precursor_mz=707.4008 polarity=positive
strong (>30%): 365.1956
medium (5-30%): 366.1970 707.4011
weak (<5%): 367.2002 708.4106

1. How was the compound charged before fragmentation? [2M+Na]+
2. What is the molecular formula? C19H26N4O2
3. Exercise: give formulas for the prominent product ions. 365.1956 C19H26N4NaO2+
4. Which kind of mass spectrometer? Bruker timsTOF Pro 2
5. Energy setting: 20 eV
6. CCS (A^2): 272.1
